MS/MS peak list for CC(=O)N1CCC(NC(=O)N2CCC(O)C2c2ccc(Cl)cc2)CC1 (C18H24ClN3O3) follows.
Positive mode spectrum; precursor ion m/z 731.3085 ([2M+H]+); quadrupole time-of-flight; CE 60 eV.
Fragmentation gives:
strong (>30%): 224.0476 [C11H11ClNO2+] 198.0684 [C10H13ClNO+]
medium (5-30%): 182.0967 180.0580 [C10H11ClN+] 169.0982 [C8H13N2O2+] 151.0329 143.1198 [C7H15N2O+] 127.0877 [C6H11N2O+] 126.0901 [C7H12NO+] 125.0161 [C7H6Cl+]
